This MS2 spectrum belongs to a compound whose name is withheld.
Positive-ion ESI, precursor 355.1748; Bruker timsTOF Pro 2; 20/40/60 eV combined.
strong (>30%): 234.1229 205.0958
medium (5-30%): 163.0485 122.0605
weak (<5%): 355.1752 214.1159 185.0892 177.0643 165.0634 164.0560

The [M+H]+ assignment implies a neutral mass of 355.1748 - 1.0073 = 354.1675 Da.
Formula: C17H21F3N4O, +2.2 ppm, RDBE 8 (one of 52 candidates at 10 ppm).
Fragment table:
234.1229 C10H15F3N3+, loss of C7H7NO
205.0958 C9H12F3N2+, loss of C8H10N2O
164.0560 C6H7F3N2+, loss of C11H15N2O
163.0485 C6H6F3N2+, loss of C11H16N2O
122.0605 C7H8NO+, loss of C10H14F3N3
Matched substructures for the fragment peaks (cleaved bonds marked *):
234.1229 *N1CCCC(c2nc(C(F)(F)F)cn2C)C1
164.0560 *C(*)c1nc(C(F)(F)F)cn1C
163.0485 *C(*)c1nc(C(F)(F)F)cn1C
122.0605 *C(=O)c1[nH]c(C)cc1C
The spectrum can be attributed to 1-(3,5-dimethyl-1H-pyrrole-2-carbonyl)-3-[1-methyl-4-(trifluoromethyl)-1H-imidazol-2-yl]piperidine, C17H21F3N4O, Cc1cc(C)c(C(=O)N2CCCC(c3nc(C(F)(F)F)cn3C)C2)[nH]1.
Closely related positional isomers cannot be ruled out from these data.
